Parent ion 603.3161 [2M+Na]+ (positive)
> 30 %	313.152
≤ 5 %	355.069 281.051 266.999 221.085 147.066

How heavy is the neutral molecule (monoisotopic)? 290.1630. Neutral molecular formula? C16H22N2O3. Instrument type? Bruker timsTOF Pro 2. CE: stepped 20/40/60 eV. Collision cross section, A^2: 230.3.
